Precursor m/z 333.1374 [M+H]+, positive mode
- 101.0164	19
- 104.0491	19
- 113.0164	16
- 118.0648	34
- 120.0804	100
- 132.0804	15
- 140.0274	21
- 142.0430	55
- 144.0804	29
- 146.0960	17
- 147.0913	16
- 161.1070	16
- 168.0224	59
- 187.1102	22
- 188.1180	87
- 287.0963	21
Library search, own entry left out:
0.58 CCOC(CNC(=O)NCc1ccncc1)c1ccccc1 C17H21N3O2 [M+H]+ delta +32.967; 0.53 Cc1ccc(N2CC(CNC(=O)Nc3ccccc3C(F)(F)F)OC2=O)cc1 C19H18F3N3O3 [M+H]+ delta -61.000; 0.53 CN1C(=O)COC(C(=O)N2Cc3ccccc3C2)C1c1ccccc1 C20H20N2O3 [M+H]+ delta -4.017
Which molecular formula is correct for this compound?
C16H20N4O2S
Major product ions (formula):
168.0224 C6H6N3OS+, 144.0804 C10H10N+, 142.0430 C5H8N3S+, 120.0804 C8H10N+, 118.0648 C8H8N+
What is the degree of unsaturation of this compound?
9
Q: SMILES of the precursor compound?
CCOC(=O)c1sc(N2CCN(c3ccccc3)CC2)nc1N
MS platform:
Orbitrap ID-X
CE:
NCE 60
